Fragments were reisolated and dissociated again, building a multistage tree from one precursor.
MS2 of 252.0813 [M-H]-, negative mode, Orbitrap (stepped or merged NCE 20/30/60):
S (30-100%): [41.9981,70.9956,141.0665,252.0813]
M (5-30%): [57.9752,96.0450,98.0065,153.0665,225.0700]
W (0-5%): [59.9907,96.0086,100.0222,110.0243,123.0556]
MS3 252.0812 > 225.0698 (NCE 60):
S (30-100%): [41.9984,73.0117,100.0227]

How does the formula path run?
C11H14N3O2S- -(CHN)-> C10H13N2O2S-
{"formula": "C11H15N3O2S", "smiles": "n1csc(CNC(=O)C2CCNC(=O)C2)c1C"}
